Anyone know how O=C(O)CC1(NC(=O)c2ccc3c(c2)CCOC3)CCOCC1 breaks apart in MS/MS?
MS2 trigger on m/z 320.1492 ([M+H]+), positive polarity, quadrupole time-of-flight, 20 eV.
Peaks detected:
  100.077 3.9
  125.060 3.8
  142.087 4.8
  161.061 100.0
  178.087 24.7
  302.139 12.5
  320.149 16.2
Collision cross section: 175.4
